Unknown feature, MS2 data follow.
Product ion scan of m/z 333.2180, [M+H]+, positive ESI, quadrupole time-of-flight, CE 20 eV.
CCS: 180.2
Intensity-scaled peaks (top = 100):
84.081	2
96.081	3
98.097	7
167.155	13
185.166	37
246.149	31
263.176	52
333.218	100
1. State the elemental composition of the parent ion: C19H29N2O3+
2. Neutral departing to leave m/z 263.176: C4H6O
3. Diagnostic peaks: 84.081 = tetrahydropyridinium (piperidine type)
4. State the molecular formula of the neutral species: C19H28N2O3
5. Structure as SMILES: COc1cccc(CC(=O)N2CCCC(CNC(=O)C(C)C)C2)c1
